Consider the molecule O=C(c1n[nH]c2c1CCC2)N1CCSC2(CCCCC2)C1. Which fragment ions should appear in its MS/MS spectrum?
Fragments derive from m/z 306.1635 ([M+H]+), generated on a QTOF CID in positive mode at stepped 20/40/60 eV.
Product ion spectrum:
# INTENSE (> 30 %)
135.057 [C7H7N2O+] / 306.164 [C16H24N3OS+]
# MODERATE (5–30 %)
95.086 [C7H11+] / 194.076 [C9H12N3S+] / 212.086 [C9H14N3OS+]
# FAINT (≤ 5 %)
77.040 / 134.072 [C7H8N3+] / 152.083 [C7H10N3O+] / 178.098 [C9H12N3O+] / 195.064
CCS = 169.7
